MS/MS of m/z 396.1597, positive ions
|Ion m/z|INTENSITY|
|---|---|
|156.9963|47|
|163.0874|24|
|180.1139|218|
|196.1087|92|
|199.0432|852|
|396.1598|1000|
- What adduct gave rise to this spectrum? [M+H]+
- Possible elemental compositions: C24H23F2NS (+1.3 ppm), C18H25N3O5S (+2.4 ppm), C21H30ClNS2 (+4.1 ppm), C20H23F2NO5 (-5.1 ppm); 115 CHNOPSFCl formulas within 10 ppm
- From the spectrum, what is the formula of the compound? C18H25N3O5S
- Putative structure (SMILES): CCCOc1ccc(S(=O)(=O)N2CCC(C3(C)NC(=O)NC3=O)CC2)cc1
- Instrument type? Bruker timsTOF Pro 2
- CE: 20 eV
- Collision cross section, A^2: 195.6
